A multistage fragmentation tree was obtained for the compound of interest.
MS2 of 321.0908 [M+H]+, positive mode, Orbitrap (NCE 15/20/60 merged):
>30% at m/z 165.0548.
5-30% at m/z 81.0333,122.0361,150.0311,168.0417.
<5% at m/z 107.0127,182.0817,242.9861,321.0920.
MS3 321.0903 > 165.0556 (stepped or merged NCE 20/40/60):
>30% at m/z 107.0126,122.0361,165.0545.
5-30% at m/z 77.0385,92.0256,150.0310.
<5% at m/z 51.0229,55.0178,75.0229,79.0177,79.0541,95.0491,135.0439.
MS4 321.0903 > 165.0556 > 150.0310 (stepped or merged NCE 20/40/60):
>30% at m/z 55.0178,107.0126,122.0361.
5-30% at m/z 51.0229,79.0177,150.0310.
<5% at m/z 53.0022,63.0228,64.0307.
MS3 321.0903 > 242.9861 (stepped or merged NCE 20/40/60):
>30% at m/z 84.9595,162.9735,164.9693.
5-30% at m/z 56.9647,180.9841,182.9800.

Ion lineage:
C15H17N2O4S+ -(C6H8N2OS)-> C9H9O3+ -(CH3)-> C8H6O3+
Suggest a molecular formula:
C15H16N2O4S
Structure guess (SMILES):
COc1cccc(OC)c1C(=O)NC(=S)NCc1ccco1
